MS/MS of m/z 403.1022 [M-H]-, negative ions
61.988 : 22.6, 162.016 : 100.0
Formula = C19H15F3N4O3
Smiles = O=C(Cn1cnc2ccccc2c1=O)N1CC(Oc2ccnc(C(F)(F)F)c2)C1
Instrument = Orbitrap ID-X
Collision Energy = NCE 60%
